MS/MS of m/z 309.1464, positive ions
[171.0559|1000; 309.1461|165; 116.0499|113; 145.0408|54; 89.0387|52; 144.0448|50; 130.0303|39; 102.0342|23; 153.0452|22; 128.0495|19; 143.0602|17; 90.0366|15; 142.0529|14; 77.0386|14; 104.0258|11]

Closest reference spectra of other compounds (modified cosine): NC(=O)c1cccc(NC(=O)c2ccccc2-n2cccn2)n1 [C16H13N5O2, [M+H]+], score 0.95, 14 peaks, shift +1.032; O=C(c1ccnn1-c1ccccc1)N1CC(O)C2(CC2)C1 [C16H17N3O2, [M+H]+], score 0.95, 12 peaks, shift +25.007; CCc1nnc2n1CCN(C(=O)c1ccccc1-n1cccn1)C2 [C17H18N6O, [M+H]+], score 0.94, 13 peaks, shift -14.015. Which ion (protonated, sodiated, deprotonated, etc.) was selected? [M+H]+. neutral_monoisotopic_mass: 308.1386. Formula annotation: C16H16N6O. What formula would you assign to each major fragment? 171.0559 C10H7N2O+, 144.0448 C9H6NO+, 130.0303 C8H4NO+, 116.0499 C8H6N+, 89.0387 C7H5+. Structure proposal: Cc1nnc2n1CCN(C(=O)c1ccccc1-n1cccn1)C2. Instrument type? Bruker timsTOF Pro 2. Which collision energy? stepped 20/40/60 eV. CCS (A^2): 165.1.
